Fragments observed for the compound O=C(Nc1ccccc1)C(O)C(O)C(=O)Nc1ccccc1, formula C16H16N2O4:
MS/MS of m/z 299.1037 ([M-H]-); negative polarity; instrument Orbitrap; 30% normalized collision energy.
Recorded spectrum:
59.0133(23) C2H3O2- | 87.0083(8) C3H3O3- | 92.0501(11) C6H6N- | 132.0449(4) C8H6NO- | 148.0398(100) C8H6NO2- | 150.0554(6) C8H8NO2- | 162.0554(38) C9H8NO2- | 178.0503(33) C9H8NO3-
